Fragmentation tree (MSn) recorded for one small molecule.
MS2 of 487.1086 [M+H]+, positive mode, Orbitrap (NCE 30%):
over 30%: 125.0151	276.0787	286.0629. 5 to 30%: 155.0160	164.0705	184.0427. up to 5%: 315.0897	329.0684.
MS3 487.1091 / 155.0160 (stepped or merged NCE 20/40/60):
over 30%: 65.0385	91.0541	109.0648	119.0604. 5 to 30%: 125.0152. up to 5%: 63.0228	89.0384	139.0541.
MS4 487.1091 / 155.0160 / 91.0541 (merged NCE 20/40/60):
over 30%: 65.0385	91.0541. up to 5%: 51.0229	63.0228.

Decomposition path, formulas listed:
C24H24ClN2O5S+, minus C17H17ClN2O3 gives C7H7O2S+, minus O2S gives C7H7+
formula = C24H23ClN2O5S
smiles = Cc1ccc(S(=O)(=O)N(CC(=O)Nc2ccc3c(c2)OCCO3)Cc2ccc(Cl)cc2)cc1
